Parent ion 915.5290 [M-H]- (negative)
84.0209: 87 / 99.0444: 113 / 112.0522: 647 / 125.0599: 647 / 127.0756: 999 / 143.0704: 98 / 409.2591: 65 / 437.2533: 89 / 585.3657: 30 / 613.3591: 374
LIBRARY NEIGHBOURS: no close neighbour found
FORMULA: C47H80O17
NP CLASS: Polyketides / Polyethers
NAME: Maduramicin
SMILES: COC1CC(OC2CC(C3OC(C)(O)C(C)CC3C)OC2C2(C)CCC(C3(C)CCC4(CC(O)C(C)C(C(C)C5OC(O)(CC(=O)O)C(C)C(OC)C5OC)O4)O3)O2)OC(C)C1OC
MAIN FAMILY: Thermomonosporaceae
INSTRUMENT: Orbitrap ID-X
COLLISION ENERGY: NCE 20%
